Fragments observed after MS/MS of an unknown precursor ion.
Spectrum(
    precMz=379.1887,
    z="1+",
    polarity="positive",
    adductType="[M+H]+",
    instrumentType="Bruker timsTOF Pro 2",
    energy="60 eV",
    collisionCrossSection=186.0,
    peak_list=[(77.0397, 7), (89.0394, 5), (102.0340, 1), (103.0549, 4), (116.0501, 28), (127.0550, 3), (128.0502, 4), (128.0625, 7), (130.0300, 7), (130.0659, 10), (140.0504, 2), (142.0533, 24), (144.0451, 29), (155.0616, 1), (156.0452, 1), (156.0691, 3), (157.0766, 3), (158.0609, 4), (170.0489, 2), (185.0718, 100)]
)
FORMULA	C20H22N6O2
SMILES	O=C(c1cn(C)nc1-c1ccccc1)N1CCN(c2nccc(OC)n2)CC1
